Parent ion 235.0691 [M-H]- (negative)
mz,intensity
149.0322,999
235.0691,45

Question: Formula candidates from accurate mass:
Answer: C7H16N4OS2 (-0.7 ppm), C14H14ClF (-1.8 ppm), C9H11F3N2O2 (-3.8 ppm); 5 CHNOPSFCl formulas within 5 ppm
Question: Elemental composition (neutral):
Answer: C9H11F3N2O2
Question: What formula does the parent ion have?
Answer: C9H10F3N2O2-
Question: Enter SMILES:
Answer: Cc1cc(C(F)(F)F)nn1CC(C)C(=O)O
Question: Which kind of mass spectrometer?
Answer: Orbitrap ID-X
Question: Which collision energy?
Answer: NCE 20
